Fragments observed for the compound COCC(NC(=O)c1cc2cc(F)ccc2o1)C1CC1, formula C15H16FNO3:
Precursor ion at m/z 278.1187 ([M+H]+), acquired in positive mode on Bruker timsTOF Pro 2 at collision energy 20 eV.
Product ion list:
{180.046, 100}
{163.019, 87}
{246.093, 75}
{99.081, 31}
{278.119, 26}
{204.046, 12}
{236.072, 11}
{149.040, 7}
CCS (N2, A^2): 161.4
